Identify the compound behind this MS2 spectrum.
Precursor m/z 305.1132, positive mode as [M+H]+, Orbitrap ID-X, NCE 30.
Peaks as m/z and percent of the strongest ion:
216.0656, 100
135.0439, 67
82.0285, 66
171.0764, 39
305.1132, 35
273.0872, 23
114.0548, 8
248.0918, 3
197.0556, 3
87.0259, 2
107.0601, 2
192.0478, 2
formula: C15H16N2O5
smiles: COC(=O)c1cc(C)ccc1Oc1cc(=O)n(C)c(=O)n1C
name: methyl 2-[(1,3-dimethyl-2,6-dioxo-1,2,3,6-tetrahydro-4-pyrimidinyl)oxy]-5-methylbenzoate
